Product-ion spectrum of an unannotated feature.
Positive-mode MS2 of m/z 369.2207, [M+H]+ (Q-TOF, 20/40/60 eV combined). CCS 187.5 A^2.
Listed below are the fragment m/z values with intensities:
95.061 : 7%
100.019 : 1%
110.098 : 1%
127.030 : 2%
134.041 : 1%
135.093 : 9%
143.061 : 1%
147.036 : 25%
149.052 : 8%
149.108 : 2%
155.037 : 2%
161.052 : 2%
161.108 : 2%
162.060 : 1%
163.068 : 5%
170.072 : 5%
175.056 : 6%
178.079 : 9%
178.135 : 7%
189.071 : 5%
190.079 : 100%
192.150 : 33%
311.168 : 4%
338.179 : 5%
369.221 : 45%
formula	C20H25FN6
smiles	CN(CC1CCCN(C)C1c1cnn(C)c1)c1ncnc2c(F)cccc12
